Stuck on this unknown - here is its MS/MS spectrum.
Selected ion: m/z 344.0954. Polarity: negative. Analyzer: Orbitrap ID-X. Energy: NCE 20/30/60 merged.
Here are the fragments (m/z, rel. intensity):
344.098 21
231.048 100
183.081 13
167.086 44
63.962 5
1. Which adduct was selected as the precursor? [M-H]-
2. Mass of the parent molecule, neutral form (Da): 345.1035
3. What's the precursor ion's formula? C18H18NO4S-
4. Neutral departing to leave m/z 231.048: C5H7NO2
5. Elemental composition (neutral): C18H19NO4S
6. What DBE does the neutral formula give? 10
7. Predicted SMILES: Cc1ccc(-c2ccc(S(=O)(=O)N3CCCC3C(=O)O)cc2)cc1
